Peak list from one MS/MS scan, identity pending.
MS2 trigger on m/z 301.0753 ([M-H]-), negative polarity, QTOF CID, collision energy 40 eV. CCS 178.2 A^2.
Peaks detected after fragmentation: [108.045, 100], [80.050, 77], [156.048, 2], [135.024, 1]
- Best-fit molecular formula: C16H15ClN2O2
- Assigned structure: C(=O)(NC1CC1c1cccc(Cl)c1)c1ccn(C)c(=O)c1
